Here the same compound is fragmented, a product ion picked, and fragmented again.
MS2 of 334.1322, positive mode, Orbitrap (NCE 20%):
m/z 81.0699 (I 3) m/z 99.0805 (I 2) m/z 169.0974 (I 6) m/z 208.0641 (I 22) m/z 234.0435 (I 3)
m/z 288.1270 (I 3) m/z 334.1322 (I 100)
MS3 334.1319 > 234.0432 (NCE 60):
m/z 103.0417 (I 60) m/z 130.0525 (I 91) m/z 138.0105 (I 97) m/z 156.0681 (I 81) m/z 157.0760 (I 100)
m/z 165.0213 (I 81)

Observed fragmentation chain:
C17H21ClN3O2+ -(C6H12O)-> C11H9ClN3O+
Q: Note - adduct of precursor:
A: [M+H]+
Q: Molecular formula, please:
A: C17H20ClN3O2
Q: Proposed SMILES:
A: Cc1cc(NC(=O)C2CCC(C)(C)O2)n(-c2ccc(Cl)cc2)n1
Q: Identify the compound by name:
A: N-[1-(4-chlorophenyl)-3-methyl-1H-pyrazol-5-yl]-5,5-dimethyloxolane-2-carboxamide
